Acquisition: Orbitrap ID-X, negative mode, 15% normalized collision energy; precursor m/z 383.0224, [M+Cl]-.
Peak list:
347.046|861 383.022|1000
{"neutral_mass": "348.0545", "precursor_ion": "C16H14Cl3N4O-", "fragments": "347.046 C16H13Cl2N4O-", "neutral_losses": "ClH (hydrogen chloride) to 347.046", "formula": "C16H14Cl2N4O", "rdbe": "11", "groups": "benzene ring; aryl chloride", "smiles": "Clc1ccc(COc2cccc(CNc3ncn[nH]3)c2)c(Cl)c1"}
